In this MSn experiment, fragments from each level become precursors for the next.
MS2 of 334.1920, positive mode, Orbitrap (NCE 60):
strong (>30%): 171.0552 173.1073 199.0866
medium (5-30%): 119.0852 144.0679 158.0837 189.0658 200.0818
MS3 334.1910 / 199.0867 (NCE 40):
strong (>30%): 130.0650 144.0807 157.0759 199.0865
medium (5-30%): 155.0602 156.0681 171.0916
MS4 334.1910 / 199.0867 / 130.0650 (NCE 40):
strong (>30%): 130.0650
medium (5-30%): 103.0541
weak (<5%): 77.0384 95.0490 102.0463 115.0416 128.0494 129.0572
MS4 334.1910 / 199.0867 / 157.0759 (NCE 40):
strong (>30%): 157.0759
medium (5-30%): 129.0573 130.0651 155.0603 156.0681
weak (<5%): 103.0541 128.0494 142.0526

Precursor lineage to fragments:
C21H24N3O+, minus C9H13N gives C12H11N2O+, minus C3H3NO gives C9H8N+
C21H24N3O+, minus C9H13N gives C12H11N2O+, minus C2H2O gives C10H9N2+
Adduct	[M+H]+
Formula	C21H23N3O
Smiles	CCn1cc(-c2ccncc2)cc1C(=O)NCc1cc(C)ccc1C
Name	N-[(2,5-DIMETHYLPHENYL)METHYL]-1-ETHYL-4-(PYRIDIN-4-YL)-1H-PYRROLE-2-CARBOXAMIDE
